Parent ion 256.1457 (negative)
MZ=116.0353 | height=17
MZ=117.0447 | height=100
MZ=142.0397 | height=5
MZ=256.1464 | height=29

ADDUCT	[M-H]-
FORMULA	C15H19N3O
FRAGMENTS	142.0397 C8H4N3-, 117.0447 C7H5N2-, 116.0353 C7H4N2-
SMILES	CC1CCCCC1NC(=O)c1ccc2[nH]cnc2c1
INSTRUMENT	Bruker timsTOF Pro 2
COLLISION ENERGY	40 eV
CCS	175.6
